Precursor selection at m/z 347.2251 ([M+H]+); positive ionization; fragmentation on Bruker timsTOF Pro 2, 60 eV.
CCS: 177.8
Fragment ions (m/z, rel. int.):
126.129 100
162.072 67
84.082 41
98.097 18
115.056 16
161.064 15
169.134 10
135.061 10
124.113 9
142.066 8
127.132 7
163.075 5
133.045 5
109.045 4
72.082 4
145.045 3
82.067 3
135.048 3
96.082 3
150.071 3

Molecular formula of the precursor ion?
C19H28FN4O+
Top-ranked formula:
C19H27FN4O
Any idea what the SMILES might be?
C(CC)N1CCC(NC(=O)NCCc2c[nH]c3ccc(F)cc23)CC1
